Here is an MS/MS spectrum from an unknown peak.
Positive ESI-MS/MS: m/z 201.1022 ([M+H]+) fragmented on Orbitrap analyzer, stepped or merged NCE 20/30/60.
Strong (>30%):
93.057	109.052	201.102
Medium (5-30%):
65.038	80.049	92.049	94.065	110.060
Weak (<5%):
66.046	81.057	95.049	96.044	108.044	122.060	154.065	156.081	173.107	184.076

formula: C12H12N2O
smiles: Oc1ccccc1NCc1ccccn1
